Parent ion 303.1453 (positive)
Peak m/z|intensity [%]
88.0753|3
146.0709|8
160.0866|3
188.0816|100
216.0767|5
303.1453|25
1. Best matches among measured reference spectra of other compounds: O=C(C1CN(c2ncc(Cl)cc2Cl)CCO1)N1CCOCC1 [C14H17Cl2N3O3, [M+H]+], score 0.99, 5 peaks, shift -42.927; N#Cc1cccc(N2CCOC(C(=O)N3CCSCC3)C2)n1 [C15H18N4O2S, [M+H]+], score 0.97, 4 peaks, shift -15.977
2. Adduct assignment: [M+H]+
3. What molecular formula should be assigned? C15H18N4O3
4. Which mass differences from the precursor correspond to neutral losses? C4H9NO (morpholine) to 216.0767
5. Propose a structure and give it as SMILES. N#Cc1ccnc(N2CCOC(C(=O)N3CCOCC3)C2)c1
6. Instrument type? Orbitrap ID-X
7. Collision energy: NCE 30
